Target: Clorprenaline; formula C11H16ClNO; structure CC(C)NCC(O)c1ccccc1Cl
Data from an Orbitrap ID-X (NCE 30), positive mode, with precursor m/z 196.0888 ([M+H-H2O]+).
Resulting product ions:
strong (>30%): 154.0417 [C8H9ClN+]
medium (5-30%): 118.0649 [C8H8N+] 119.0727 [C8H9N+] 196.0889 [C11H15ClN+]
